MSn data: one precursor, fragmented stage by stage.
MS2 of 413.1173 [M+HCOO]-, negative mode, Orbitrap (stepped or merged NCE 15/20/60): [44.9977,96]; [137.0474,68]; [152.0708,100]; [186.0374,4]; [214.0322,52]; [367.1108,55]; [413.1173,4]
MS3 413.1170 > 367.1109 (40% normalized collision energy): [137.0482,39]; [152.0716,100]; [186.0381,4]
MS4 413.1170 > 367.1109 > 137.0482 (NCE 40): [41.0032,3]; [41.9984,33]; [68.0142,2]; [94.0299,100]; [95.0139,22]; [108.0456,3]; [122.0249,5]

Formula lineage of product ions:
C21H21N2O5S- -(CH2O2)-> C20H19N2O3S- -(C13H12NOS)-> C7H7NO2-
Formula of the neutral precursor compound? C20H20N2O3S
What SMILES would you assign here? c1(OC)cc(NC(=O)NCc2ccccc2-c2ccsc2)cc(OC)c1
